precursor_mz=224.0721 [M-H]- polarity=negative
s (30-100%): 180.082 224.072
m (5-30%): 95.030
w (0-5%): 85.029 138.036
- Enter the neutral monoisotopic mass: 225.0801
- Neutral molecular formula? C11H12FNO3
- Write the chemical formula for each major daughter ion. 180.082 C10H11FNO-; 95.030 C6H4F-
- Give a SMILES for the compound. CC(C)(NC(=O)c1ccc(F)cc1)C(=O)O
- Instrument: Orbitrap ID-X
- Energy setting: NCE 20
